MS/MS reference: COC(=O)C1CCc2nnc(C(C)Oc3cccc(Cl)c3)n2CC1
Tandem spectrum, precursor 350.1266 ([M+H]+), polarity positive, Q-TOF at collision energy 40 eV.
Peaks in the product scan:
122.0722 7
136.0879 59
137.0958 100
150.1034 6 C8H12N3+
162.1037 9
164.1191 83 C9H14N3+
190.0991 2
208.1097 2
222.1249 34
223.1322 42
